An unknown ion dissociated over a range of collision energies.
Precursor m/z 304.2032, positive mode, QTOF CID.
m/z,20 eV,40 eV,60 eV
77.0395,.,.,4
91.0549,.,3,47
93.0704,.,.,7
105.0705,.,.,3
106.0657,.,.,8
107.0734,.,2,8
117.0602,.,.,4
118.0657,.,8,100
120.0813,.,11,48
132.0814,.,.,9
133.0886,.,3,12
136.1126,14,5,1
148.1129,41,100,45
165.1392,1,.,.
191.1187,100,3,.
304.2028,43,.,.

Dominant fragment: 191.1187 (C11H15N2O+) at low energy, 118.0657 (C8H8N+) at high energy.
adduct: [M+H]+
fragments: 191.1187 C11H15N2O+, 148.1129 C10H14N+, 136.1126 C9H14N+, 133.0886 C9H11N+, 120.0813 C8H10N+, 118.0657 C8H8N+, 91.0549 C7H7+
formula: C17H25N3O2
smiles: CCN(C)c1ccccc1CNC(=O)NC1CC2CCC1O2
name: 1-({2-[ethyl(methyl)amino]phenyl}methyl)-3-{7-oxabicyclo[2.2.1]heptan-2-yl}urea
